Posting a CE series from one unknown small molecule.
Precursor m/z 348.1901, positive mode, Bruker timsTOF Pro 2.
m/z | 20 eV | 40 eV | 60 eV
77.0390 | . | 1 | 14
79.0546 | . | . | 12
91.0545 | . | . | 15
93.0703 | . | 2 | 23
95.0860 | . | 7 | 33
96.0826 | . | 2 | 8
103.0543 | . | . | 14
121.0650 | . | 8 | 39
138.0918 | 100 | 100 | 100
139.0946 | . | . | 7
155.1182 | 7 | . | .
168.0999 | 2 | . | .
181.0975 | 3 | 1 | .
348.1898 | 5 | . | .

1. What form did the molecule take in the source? [M+H]+
2. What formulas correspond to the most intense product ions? 138.0918 C8H12NO+, 121.0650 C8H9O+, 103.0543 C8H7+, 95.0860 C7H11+, 93.0703 C7H9+, 91.0545 C7H7+, 79.0546 C6H7+, 77.0390 C6H5+
3. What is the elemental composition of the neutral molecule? C16H24F3N3O2
4. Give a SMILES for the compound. O=C1CC2(NC(=O)NC(C3CCCC3)C(F)(F)F)CCCCC2N1
